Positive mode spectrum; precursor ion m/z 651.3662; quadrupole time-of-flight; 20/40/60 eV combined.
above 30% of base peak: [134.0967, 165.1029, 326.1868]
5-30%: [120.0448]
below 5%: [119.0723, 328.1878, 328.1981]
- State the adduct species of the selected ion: [2M+H]+
- Neutral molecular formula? C19H23N3O2
- What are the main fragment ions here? 326.1868 C19H24N3O2+, 165.1029 C9H13N2O+, 134.0967 C9H12N+, 120.0448 C7H6NO+
- Suggested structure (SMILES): C(C)c1ccccc1NCC(=O)Nc1ccc(C(=O)N(C)C)cc1
